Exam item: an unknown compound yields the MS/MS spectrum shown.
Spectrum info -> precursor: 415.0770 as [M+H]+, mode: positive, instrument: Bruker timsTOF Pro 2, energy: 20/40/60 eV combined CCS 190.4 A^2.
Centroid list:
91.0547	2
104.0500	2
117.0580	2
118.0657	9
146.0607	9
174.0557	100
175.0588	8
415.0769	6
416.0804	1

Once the [M+H]+ adduct is accounted for, M = 415.0770 - 1.0073 = 414.0697 Da.
The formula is C19H19BrN4O2 (+1.4 ppm, RDBE 12).
How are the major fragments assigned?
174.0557 C10H8NO2+, loss of C9H12BrN3
146.0607 C9H8NO+, loss of C10H12BrN3O
118.0657 C8H8N+, loss of C11H12BrN3O2
Possible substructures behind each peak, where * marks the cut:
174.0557 *C(=O)c1ccc2c(c1)CCC(=O)N2
146.0607 *c1ccc2c(c1)CCC(=O)N2
Match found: C19H19BrN4O2 / O=C1CCc2cc(C(=O)N3CCN(c4ccc(Br)cn4)CC3)ccc2N1
